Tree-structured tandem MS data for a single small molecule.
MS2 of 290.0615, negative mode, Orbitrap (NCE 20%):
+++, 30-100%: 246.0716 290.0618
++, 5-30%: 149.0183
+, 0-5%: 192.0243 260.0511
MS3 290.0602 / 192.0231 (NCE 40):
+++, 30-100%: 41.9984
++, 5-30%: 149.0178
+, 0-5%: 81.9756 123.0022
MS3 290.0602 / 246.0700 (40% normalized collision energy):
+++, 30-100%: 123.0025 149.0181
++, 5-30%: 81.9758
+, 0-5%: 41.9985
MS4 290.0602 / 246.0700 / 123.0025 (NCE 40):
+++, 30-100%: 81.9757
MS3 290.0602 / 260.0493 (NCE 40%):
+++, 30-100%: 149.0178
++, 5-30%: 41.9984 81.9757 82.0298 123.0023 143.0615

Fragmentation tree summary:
C13H12N3O3S-, minus C5H6O2 gives C8H6N3OS-
C13H12N3O3S-, minus CO2 gives C12H12N3OS-
C13H12N3O3S-, minus CH2O gives C12H10N3O2S-
Q: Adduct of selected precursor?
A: [M-H]-
Q: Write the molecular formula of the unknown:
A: C13H13N3O3S
Q: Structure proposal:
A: C1CN(C(=O)c2cnc3snc(C)c3c2)CC1C(=O)O
